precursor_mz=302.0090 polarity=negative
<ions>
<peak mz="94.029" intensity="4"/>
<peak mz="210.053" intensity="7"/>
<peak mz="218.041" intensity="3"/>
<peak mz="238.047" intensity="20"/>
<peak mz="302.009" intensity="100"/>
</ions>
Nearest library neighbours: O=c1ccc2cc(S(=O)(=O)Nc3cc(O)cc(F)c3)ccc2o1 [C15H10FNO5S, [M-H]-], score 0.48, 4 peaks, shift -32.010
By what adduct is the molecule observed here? [M-H]-
Formula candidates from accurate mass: C9H10Cl2F3N3O (+3.2 ppm), C10H7F6NOS (+3.4 ppm), C7H7Cl2N9O (+4.0 ppm), C18H9NS2 (-4.5 ppm), C12H8F3NO3S (-4.7 ppm); 34 CHNOPSFCl formulas within 5 ppm
Top-ranked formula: C12H8F3NO3S
Which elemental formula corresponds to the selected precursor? C12H7F3NO3S-
Fragment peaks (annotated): 94.029 C5H4NO-
Which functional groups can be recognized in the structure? sulfone, benzene ring, pyridine, trifluoromethyl
Which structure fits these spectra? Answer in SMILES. O=S(=O)(c1cccc(C(F)(F)F)c1)c1ccc(O)cn1
MS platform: Orbitrap ID-X
Which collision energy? NCE 20%
